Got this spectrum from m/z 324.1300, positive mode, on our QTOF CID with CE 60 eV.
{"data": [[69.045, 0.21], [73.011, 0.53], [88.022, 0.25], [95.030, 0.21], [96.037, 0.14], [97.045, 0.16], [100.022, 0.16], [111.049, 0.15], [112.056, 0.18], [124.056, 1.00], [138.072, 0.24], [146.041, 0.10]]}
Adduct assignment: [M+H]+. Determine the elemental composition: C14H18FN5OS. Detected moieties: amide; thioether; benzene ring; aryl fluoride. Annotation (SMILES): CCCn1nnnc1CSC(C)C(=O)Nc1cccc(F)c1.
